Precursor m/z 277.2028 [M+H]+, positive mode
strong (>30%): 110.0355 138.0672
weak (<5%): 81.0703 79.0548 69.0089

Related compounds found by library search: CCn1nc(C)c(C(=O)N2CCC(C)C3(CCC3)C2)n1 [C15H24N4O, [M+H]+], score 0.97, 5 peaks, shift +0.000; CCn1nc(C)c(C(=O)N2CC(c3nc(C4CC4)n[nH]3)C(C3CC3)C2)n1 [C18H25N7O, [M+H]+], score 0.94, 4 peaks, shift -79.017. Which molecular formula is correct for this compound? C15H24N4O. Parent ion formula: C15H25N4O+. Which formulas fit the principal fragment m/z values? 138.0672 C6H8N3O+, 110.0355 C4H4N3O+, 81.0703 C6H9+, 79.0548 C6H7+. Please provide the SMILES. CCn1nc(C)c(C(=O)N2CCCC2C2CCCC2)n1. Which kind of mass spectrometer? Bruker timsTOF Pro 2. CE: 60 eV. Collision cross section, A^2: 167.3.
